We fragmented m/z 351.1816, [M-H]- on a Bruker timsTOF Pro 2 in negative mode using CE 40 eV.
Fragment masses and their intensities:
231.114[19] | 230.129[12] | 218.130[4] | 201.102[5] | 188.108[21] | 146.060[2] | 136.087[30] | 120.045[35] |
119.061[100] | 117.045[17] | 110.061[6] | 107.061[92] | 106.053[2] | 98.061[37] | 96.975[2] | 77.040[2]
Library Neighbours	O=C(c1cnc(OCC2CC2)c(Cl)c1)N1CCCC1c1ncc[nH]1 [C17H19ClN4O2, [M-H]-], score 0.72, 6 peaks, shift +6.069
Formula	C20H24N4O2
Fragments	119.061 C7H7N2-; 107.061 C6H7N2-; 98.061 C5H8NO-
Smiles	O=C(c1ccccc1)N1CCCC(C(=O)N2CCCC2c2ncc[nH]2)C1
Name	1-benzoyl-3-[2-(1H-imidazol-2-yl)pyrrolidine-1-carbonyl]piperidine
